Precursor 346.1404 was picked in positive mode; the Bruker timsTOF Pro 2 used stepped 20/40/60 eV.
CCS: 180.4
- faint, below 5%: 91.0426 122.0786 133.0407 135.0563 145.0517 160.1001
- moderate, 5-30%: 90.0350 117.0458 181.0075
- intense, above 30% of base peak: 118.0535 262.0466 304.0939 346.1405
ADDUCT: [M+H]+
FORMULA: C15H21F2N3O2S
SMILES: CC(C)N(CC(F)F)S(=O)(=O)c1ccc2c(cnn2C(C)C)c1
